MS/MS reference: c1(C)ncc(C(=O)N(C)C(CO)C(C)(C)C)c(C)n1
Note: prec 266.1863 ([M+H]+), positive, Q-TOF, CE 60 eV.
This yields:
m/z 66.0338, Int. 37
m/z 67.0182, Int. 6
m/z 74.0601, Int. 4
m/z 80.0493, Int. 50
m/z 84.0438, Int. 9
m/z 92.0363, Int. 7
m/z 94.0289, Int. 100
m/z 105.0455, Int. 8
m/z 107.0605, Int. 57
m/z 108.0681, Int. 27
m/z 109.0756, Int. 13
m/z 135.0560, Int. 43
CCS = 163.5
